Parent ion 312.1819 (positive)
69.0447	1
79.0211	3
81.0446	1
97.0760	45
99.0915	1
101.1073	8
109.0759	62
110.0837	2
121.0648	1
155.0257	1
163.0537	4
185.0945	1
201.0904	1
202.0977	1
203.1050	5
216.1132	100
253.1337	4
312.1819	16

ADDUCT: [M+H]+
FORMULA: C17H21N5O
PRECURSOR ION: C17H22N5O+
FRAGMENTS: 216.1132 C12H14N3O+, 203.1050 C11H13N3O+, 109.0759 C6H9N2+, 97.0760 C5H9N2+
SMILES: CCn1ccnc1CNc1ncc(-c2ccc(OC)cc2)n1C
INSTRUMENT: Orbitrap ID-X
COLLISION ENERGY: NCE 30
